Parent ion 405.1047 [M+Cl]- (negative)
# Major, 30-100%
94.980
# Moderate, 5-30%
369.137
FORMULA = C20H22N2O3S
SMILES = Cc1ccc(N2C(=O)N(c3cccc(C)c3C)C3CS(=O)(=O)CC32)cc1
INSTRUMENT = Orbitrap ID-X
COLLISION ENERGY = NCE 15
